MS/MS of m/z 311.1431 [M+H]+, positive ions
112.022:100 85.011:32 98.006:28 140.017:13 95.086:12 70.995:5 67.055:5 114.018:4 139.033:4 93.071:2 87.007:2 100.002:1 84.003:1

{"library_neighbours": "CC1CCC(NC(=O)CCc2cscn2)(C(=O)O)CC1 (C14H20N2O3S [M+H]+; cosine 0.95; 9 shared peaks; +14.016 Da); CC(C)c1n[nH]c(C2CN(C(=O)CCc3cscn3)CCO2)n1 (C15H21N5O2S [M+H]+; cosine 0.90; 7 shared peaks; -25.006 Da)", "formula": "C15H22N2O3S", "rdbe": "6", "smiles": "COC(=O)C1CCCCCC1NC(=O)CCc1cscn1", "instrument": "Bruker timsTOF Pro 2", "collision_energy": "60 eV", "ccs": "176.0"}
